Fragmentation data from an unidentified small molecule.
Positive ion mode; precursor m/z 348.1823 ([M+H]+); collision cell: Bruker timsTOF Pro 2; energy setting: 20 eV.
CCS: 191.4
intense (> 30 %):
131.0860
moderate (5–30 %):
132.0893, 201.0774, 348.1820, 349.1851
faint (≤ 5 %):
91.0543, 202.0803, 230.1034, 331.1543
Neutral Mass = 347.1746
Precursor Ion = C20H22N5O+
Fragments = 201.0774 C10H9N4O+, 131.0860 C10H11+
Formula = C20H21N5O
Rdbe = 13
Groups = urea; benzene ring; pyridine; pyrazole
Smiles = O=C(NCc1ccc(C2CC2)cc1)Nc1cnn(Cc2ccccn2)c1
